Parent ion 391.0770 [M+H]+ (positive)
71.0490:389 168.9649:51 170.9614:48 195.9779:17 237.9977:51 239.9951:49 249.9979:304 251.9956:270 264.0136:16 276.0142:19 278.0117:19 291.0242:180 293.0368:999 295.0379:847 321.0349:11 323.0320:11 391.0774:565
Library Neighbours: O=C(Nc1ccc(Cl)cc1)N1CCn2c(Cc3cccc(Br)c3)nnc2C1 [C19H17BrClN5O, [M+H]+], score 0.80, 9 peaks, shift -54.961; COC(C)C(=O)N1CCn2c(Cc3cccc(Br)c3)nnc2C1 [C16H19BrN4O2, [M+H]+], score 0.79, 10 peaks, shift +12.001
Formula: C17H19BrN4O2
Fragments: 293.0368 C12H14BrN4+; 291.0242 C12H12BrN4+; 249.9979 C10H9BrN3+; 237.9977 C9H9BrN3+; 71.0490 C4H7O+
Rdbe: 10
Smiles: O=C(C1CCCO1)N1CCn2c(Cc3cccc(Br)c3)nnc2C1
Name: 3-[(3-bromophenyl)methyl]-7-[(2S)-oxolane-2-carbonyl]-5H,6H,7H,8H-[1,2,4]triazolo[4,3-a]pyrazine
Instrument: Bruker timsTOF Pro 2
Collision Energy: 40 eV
Ccs: 181.2
